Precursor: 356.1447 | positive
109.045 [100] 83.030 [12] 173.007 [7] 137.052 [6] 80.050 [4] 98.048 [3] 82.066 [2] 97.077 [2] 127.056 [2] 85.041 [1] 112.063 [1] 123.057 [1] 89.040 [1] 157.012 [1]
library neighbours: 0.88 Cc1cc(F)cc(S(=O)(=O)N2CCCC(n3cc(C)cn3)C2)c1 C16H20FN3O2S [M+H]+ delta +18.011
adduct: [M+H]+
formula: C16H22FN3O3S
fragments: 173.007 C7H6FO2S+, 109.045 C7H6F+, 98.048 C4H6N2O+
diagnostic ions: 109.045 = fluorobenzyl
smiles: Cc1ccc(S(=O)(=O)N2CCC3C(C2)NC(=O)N3C(C)C)cc1F
name: (3aR,7aS)-5-(3-fluoro-4-methylbenzenesulfonyl)-1-(propan-2-yl)-octahydro-1H-imidazo[4,5-c]pyridin-2-one
instrument: Bruker timsTOF Pro 2
collision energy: 60 eV
ccs: 178.4
